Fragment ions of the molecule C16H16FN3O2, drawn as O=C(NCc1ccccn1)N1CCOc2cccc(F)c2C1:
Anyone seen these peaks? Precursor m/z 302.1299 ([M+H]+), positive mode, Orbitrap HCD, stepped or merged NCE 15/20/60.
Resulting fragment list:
44.049:33 C2H6N+
65.038:42 C5H5+
92.049:80 C6H6N+
110.060:743
123.060:98 C8H8F+
135.055:999 C7H7N2O+
151.055:33 C9H8FO+
168.082:112 C9H11FNO+
302.130:103 C16H17FN3O2+
